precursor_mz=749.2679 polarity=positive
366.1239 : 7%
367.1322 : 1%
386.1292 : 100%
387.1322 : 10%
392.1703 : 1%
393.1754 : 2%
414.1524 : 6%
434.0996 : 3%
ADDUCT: [2M+Na]+
FORMULA: C18H19F2N3O3
INSTRUMENT: Bruker timsTOF Pro 2
COLLISION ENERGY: 20/40/60 eV combined
CCS: 263.8
